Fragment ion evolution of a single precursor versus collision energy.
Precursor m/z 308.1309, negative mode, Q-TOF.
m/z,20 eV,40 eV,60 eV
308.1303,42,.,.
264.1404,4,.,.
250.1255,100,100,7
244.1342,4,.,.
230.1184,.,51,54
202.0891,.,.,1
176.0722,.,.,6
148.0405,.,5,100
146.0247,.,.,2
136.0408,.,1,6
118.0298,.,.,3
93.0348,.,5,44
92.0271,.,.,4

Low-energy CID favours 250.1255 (C14H17FNO2-), whereas high-energy CID favours 148.0405 (C8H6NO2-).
{"adduct": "[M-H]-", "fragments": "250.1255 C14H17FNO2-, 230.1184 C14H16NO2-, 148.0405 C8H6NO2-, 93.0348 C6H5O-", "formula": "C16H20FNO4", "smiles": "O=C(O)COc1cccc(C(=O)NCC2CCCC(F)C2)c1"}
